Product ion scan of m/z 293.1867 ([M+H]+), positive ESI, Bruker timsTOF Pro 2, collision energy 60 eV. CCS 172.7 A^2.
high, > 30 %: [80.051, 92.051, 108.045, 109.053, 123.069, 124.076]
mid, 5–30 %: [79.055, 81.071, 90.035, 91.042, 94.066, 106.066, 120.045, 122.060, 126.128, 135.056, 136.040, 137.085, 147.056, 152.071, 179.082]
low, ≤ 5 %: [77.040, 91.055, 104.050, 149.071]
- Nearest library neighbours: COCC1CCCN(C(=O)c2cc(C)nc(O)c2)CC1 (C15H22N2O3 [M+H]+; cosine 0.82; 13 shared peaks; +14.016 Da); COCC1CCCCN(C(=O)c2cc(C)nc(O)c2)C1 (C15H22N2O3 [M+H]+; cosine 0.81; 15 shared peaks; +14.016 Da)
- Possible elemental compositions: C16H24N2O3 (+2.5 ppm), C14H26F2N2S (+3.2 ppm), C16H24F4 (-6.8 ppm); 14 CHNOPSFCl formulas within 10 ppm
- What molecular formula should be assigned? C16H24N2O3
- Assigned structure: COc1cc(C(=O)N2CCC(O)CC(C)(C)C2)cc(C)n1
- Which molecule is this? 1-(2-methoxy-6-methylpyridine-4-carbonyl)-6,6-dimethylazepan-4-ol
